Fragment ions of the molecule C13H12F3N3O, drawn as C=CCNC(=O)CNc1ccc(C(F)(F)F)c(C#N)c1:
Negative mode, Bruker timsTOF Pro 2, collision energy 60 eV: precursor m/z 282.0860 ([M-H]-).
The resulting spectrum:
68.996 2; 88.019 8; 100.018 3; 100.021 3; 110.003 15; 112.020 21; 127.028 2; 130.010 32; 132.025 4; 137.014 4; 138.022 8; 139.030 100; 144.011 3; 150.016 56; 157.021 7; 159.037 86; 170.022 26; 181.028 6.
Ion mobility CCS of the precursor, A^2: 157.2
